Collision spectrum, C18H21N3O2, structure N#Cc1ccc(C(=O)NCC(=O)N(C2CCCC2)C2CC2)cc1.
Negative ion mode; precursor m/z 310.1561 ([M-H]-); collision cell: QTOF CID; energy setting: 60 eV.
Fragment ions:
90.0363 / 0.04
102.0360 / 1.00
114.0349 / 0.35
115.0295 / 0.05
141.0460 / 0.32
